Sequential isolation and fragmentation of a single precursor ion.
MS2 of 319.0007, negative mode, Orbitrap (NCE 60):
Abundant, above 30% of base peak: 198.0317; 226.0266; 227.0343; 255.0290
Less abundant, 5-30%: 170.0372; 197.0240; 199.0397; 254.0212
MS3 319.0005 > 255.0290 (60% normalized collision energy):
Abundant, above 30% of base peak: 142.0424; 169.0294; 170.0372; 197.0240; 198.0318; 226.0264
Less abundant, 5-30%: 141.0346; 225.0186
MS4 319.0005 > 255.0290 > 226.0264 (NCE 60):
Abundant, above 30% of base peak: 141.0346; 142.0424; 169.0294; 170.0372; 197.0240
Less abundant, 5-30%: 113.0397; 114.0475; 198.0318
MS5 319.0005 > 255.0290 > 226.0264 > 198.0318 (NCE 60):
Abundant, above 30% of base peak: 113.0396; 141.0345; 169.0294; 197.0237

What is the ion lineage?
C15H8ClO6- -(CHClO)-> C14H7O5- -(CHO)-> C13H6O4- -(CO)-> C12H6O3-
Adduct	[M-H]-
Formula	C15H9ClO6
Class	Benzenoids > Anthracenes > Anthraquinones
Smiles	c1c(CO)cc2c(c1O)C(=O)c1c(cc(O)c(Cl)c1O)C2=O
Name	2-Chloro-1,3,8-trihydroxy-6-(hydroxymethyl)anthraquinone
